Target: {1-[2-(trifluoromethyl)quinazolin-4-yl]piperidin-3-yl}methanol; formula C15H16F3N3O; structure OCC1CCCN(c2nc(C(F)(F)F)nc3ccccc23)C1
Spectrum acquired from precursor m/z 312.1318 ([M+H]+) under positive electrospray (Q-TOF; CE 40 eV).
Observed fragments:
       m/z  rel. int.
---------------------
   79.0549          4
   81.0704          5
  129.0458         19
  179.0423          8
  194.0530         13
  199.0481          8
  206.0538          7
  214.0593         27
  224.1186          4
  226.0593         30
  240.0746          4
  312.1327        100
